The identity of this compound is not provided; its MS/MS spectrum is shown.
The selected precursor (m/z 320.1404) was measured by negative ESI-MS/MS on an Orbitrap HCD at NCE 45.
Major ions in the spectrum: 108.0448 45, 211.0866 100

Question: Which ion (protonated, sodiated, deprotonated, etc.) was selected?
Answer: [M-H]-
Question: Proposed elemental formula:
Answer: C19H19N3O2
Question: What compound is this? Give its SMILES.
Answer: Cc1ccc(OC2CCN(C(=O)c3ccc4cc[nH]c4c3)C2)nc1
